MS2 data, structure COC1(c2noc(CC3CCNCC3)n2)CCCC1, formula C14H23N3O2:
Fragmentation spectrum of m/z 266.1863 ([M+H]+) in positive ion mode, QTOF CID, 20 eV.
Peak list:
{82.0656, 7}, {99.0810, 5}, {109.0765, 5}, {126.0920, 24}, {168.1140, 4}, {234.1610, 100}, {266.1875, 16}
Ion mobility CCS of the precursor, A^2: 162.2
